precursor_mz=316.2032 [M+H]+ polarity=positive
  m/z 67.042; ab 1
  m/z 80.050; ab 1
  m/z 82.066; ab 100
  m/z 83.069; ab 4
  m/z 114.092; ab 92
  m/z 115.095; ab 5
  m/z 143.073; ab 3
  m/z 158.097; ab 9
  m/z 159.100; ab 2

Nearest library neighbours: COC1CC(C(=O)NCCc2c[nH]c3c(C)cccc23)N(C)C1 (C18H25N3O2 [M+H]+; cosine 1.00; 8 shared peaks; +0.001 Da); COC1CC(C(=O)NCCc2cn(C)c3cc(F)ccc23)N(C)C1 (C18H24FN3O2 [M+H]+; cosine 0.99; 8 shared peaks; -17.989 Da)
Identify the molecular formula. C18H25N3O2
Top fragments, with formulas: 158.097 C11H12N+, 114.092 C6H12NO+, 82.066 C5H8N+
Translate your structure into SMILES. COC1CC(C(=O)NCCc2c[nH]c3cccc(C)c23)N(C)C1
MS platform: Bruker timsTOF Pro 2
Which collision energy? 40 eV
